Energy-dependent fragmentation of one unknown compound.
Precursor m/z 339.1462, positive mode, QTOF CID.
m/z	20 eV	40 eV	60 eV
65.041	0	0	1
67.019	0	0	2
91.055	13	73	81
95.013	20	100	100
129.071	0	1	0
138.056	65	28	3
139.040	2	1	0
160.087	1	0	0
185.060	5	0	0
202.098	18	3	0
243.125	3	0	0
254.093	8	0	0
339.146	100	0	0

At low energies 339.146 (C18H19N4O3+) dominates the spectrum; 95.013 (C5H3O2+) does so at high energies.
ADDUCT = [M+H]+
FORMULA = C18H18N4O3
SMILES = C(c1ccccc1)n1cnc(C2COCCN2C(=O)c2ccoc2)n1
NAME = 3-(1-benzyl-1H-1,2,4-triazol-3-yl)-4-(furan-3-carbonyl)morpholine
